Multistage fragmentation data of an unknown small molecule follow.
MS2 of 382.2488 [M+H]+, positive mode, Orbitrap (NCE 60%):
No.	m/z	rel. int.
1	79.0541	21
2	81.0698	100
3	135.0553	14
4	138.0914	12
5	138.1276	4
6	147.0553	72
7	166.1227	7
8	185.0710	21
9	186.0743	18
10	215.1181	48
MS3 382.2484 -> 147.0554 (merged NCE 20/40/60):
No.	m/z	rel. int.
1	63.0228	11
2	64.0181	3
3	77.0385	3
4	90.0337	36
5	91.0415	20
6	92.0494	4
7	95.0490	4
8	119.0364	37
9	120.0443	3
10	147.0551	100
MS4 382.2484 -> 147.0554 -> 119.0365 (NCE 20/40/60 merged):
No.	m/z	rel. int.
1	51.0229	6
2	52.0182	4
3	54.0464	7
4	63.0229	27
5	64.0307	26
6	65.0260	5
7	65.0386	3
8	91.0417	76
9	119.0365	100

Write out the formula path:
C23H32N3O2+ -(C15H25NO)-> C8H7N2O+ -(CH2N)-> C7H5NO+
formula	C23H31N3O2
smiles	CC1(C2CC2)CCN(C(=O)C(=O)Nc2ccc(N3CC4CCC3C4)cc2)CC1
